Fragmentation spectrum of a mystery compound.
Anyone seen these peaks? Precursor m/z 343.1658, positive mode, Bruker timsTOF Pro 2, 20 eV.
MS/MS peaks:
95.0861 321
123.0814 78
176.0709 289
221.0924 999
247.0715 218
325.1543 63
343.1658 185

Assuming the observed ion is [M+H]+, M is 343.1658 - 1.0073 = 342.1585 Da.
10 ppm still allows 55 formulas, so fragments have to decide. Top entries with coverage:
C12H22N8O2S -0.3 ppm, 100%
C19H22N2O4 +1.7 ppm, 100%
C9H20F2N8O4 +2.8 ppm, 100%
Equal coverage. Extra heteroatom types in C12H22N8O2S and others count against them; C19H22N2O4 stands (+1.7 ppm, RDBE 10).
Subformula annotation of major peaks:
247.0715 C12H11N2O4+, loss of C7H12
221.0924 C11H13N2O3+, loss of C8H10O
176.0709 C10H10NO2+, loss of C9H13NO2
123.0814 C8H11O+, loss of C11H12N2O3
95.0861 C7H11+, loss of C12H12N2O4
Candidate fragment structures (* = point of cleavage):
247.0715 *C(=O)NC1CCc2cc(C(=O)O)ccc2NC1=O
221.0924 *NC1CCc2cc(C(=O)O)ccc2NC1=O
123.0814 *C(=O)C1CCCC12CC2
95.0861 *C1CCCC12CC2
Answer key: 2-oxo-3-{spiro[2.4]heptane-4-amido}-2,3,4,5-tetrahydro-1H-1-benzazepine-7-carboxylic acid (C19H22N2O4); SMILES O=C(O)c1ccc2c(c1)CCC(NC(=O)C1CCCC13CC3)C(=O)N2
